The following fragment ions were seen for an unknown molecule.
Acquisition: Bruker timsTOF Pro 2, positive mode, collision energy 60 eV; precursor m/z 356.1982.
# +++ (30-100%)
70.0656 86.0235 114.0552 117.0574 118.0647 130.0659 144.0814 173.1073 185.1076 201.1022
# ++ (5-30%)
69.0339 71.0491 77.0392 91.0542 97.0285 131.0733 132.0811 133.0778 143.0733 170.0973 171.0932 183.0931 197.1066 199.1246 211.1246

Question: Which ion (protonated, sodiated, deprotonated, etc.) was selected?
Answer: [M+H]+
Question: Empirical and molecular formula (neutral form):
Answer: C20H25N3O3
Question: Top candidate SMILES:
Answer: Cc1nn(-c2ccccc2)c(C)c1C1OCCC1C(=O)N1CCC(O)C1
